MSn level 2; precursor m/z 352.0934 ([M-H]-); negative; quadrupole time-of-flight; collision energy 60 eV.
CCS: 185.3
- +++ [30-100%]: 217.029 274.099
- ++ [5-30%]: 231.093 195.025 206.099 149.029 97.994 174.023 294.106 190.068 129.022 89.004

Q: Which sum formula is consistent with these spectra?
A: C16H17F2N3O2S
Q: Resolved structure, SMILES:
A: CC(C)(C)CC(=O)Nc1c(F)cc(C(=O)Nc2nccs2)cc1F
